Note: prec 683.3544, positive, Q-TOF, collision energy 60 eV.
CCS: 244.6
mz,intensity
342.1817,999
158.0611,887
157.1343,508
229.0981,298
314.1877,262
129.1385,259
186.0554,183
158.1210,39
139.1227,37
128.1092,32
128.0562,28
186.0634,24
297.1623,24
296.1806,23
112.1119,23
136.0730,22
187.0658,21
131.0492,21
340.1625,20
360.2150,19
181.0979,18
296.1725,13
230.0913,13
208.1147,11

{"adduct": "[2M+H]+", "formula": "C19H23N3O3", "fragments": "342.1817 C19H24N3O3+, 314.1877 C18H24N3O2+, 229.0981 C13H13N2O2+, 186.0554 C11H8NO2+, 158.0611 C10H8NO+, 157.1343 C8H17N2O+, 139.1227 C8H15N2+, 129.1385 C7H17N2+", "smiles": "CC(C)CC1C(=O)NCCN1C(=O)Cc1cc2ccccc2c(=O)[nH]1"}
